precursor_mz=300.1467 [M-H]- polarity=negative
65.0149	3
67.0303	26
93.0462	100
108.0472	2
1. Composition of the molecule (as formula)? C15H19N5O2
2. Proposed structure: Cc1nnccc1C(=O)NC1CC(Cn2cccn2)CC1O
3. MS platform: Bruker timsTOF Pro 2
4. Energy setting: 60 eV
5. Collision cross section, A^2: 174.1
